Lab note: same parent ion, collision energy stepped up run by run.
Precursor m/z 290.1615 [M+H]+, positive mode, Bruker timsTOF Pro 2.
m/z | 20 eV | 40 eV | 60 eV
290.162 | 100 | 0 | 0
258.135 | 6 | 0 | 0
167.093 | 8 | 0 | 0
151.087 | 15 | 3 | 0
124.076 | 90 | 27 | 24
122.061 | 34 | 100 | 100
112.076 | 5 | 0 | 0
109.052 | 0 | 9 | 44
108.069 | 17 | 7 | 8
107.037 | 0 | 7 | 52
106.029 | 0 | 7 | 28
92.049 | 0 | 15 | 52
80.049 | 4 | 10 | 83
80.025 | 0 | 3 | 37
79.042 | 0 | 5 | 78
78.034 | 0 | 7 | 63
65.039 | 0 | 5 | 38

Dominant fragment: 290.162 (C14H20N5O2+) at low energy, 122.061 (C7H8NO+) at high energy.
{"formula": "C14H19N5O2", "smiles": "COc1cncc(CN2CC(OC)C(c3c[nH]nn3)C2)c1"}
